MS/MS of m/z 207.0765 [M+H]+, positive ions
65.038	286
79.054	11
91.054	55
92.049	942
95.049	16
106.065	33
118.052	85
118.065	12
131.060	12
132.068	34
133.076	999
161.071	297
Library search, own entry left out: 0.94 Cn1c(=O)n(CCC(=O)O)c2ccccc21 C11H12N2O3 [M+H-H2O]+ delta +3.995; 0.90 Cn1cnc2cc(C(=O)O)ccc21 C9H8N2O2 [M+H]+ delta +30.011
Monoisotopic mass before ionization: 206.0691
Composition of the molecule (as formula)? C10H10N2O3
What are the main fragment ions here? 161.071 C9H9N2O+, 133.076 C8H9N2+, 132.068 C8H8N2+, 118.052 C7H6N2+
Assigned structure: Cn1c(=O)n(CC(=O)O)c2ccccc21
Which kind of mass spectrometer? Orbitrap ID-X
CE: NCE 60%
